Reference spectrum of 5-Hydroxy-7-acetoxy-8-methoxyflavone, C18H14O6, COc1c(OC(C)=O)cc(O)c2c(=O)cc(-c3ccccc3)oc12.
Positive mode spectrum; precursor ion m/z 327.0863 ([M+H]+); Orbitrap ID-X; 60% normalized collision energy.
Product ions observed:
+++ (above 30% of base peak)	270.0519
++ (5-30%)	168.0051 186.0156
+ (below 5%)	242.0571 285.0756
